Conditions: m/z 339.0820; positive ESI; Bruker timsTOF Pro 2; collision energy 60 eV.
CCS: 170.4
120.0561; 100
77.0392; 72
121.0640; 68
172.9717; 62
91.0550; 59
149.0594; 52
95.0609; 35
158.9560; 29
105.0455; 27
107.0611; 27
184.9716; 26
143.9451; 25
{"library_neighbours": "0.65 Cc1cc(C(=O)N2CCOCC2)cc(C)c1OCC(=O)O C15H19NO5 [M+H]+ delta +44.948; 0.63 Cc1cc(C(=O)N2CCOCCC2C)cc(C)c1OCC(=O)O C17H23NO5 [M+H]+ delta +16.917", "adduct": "[M+H]+", "formula": "C14H19BrN4O", "fragments": "172.9717 C5H6BrN2+; 158.9560 C4H4BrN2+; 149.0594 C7H7N3O+; 121.0640 C8H9O+; 120.0561 C6H6N3+; 95.0609 C5H7N2+; 91.0550 C7H7+; 77.0392 C6H5+", "smiles": "NC1CC2CC(C(=O)N3CCn4ncc(Br)c4C3)CC12"}
